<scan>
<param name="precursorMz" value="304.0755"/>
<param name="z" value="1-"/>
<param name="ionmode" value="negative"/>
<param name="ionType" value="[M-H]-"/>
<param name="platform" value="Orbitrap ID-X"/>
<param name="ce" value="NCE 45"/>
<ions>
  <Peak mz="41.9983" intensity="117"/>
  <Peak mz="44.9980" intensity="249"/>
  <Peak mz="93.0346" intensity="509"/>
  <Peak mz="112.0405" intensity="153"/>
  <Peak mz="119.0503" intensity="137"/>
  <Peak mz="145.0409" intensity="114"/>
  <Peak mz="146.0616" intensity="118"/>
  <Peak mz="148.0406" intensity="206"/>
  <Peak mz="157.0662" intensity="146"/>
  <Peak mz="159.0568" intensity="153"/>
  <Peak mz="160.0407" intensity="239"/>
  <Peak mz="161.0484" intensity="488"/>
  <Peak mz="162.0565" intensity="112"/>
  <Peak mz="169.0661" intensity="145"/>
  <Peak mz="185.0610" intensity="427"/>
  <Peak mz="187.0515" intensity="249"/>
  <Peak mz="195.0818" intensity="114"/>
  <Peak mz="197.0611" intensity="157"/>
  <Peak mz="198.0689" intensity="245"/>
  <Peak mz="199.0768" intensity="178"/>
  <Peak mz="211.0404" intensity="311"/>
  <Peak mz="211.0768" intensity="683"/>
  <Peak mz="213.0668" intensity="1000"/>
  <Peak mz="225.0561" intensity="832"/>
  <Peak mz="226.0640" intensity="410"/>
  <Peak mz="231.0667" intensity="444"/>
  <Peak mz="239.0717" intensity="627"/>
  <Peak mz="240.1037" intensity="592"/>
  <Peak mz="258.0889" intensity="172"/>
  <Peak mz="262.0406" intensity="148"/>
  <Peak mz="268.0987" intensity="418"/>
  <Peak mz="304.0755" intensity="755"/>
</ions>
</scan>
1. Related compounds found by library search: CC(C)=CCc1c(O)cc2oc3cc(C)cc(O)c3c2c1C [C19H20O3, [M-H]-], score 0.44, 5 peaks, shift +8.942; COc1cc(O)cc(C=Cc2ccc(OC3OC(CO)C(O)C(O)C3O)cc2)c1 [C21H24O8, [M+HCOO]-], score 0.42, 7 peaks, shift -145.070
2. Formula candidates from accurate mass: C15H8FN7 (+0.8 ppm), C16H16ClNO3 (+3.0 ppm), C22H11NO (-4.2 ppm), C10H18ClF2NO5 (-4.5 ppm); 25 CHNOPSFCl formulas within 5 ppm
3. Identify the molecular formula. C16H16ClNO3
4. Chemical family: Organoheterocyclic compounds > Benzazepines
5. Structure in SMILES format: Oc1ccc(C2CNCCc3c2cc(O)c(O)c3Cl)cc1
6. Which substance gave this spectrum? fenoldopam
